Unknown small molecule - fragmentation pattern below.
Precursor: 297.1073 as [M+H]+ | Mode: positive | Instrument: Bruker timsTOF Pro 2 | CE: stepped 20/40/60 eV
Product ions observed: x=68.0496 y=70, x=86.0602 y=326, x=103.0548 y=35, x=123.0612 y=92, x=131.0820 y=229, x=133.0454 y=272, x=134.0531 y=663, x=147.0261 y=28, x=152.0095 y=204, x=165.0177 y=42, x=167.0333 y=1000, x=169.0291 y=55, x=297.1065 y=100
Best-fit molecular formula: C14H17FN2O2S. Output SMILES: O=C(NC1CCSc2ccc(F)cc21)C1CC(O)CN1. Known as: N-(6-fluoro-3,4-dihydro-2H-1-benzothiopyran-4-yl)-4-hydroxypyrrolidine-2-carboxamide.
